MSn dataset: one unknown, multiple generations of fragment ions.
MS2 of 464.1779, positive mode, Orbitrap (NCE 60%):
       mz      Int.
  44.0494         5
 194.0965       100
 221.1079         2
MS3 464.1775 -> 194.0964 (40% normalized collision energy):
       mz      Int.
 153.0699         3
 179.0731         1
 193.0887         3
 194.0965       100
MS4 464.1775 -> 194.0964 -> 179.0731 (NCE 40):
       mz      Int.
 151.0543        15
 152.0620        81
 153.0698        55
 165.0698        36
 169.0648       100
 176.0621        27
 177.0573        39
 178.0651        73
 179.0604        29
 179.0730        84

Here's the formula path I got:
C26H24F2N3O3+ -(C12H12F2N2O3)-> C14H12N+ -(CH3)-> C13H9N+
adduct	[M+H]+
formula	C26H23F2N3O3
class	Organic acids and derivatives > Carboxylic acids and derivatives > Amino acids, peptides, and analogues
smiles	CC(NC(=O)Cc1cc(F)cc(F)c1)C(=O)NC1C(=O)N(C)c2ccccc2-c2ccccc21
